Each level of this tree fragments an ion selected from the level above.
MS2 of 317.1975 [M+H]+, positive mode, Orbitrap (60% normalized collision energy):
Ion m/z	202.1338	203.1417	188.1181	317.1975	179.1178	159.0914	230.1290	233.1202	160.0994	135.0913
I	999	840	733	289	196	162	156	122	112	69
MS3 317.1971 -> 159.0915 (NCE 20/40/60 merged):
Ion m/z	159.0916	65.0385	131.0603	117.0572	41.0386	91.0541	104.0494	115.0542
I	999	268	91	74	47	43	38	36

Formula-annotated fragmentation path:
C17H25N4O2+ -(C7H14N2O2)-> C10H11N2+
Q: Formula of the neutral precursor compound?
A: C17H24N4O2
Q: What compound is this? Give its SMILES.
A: CN(CC(=O)N1CCOCC1)c1nc(C2CC2)nc2c1CCC2
